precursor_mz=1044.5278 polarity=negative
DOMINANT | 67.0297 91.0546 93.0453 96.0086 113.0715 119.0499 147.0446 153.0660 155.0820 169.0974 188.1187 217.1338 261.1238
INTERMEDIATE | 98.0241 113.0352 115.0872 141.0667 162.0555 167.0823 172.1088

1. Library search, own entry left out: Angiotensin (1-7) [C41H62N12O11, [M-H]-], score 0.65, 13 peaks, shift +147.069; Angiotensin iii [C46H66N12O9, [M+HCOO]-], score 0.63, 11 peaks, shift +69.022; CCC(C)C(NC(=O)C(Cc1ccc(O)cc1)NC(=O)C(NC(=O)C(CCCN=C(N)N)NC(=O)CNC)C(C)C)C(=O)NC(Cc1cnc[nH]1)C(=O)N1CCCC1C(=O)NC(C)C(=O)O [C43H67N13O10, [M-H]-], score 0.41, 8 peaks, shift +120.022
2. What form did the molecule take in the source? [M-H]-
3. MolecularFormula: C50H71N13O12
4. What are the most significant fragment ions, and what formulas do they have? 217.1338 C13H17N2O-; 147.0446 C9H7O2-; 119.0499 C8H7O-
5. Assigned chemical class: Carboxylic acids and derivatives / Amino acids, peptides, and analogues
6. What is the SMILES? CCC(C)C(NC(=O)C(Cc1ccc(O)cc1)NC(=O)C(NC(=O)C(CCCN=C(N)N)NC(=O)C(N)CC(=O)O)C(C)C)C(=O)NC(Cc1cnc[nH]1)C(=O)N1CCCC1C(=O)NC(Cc1ccccc1)C(=O)O
7. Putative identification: Angiotensin ii
8. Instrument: Orbitrap ID-X
9. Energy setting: NCE 60%
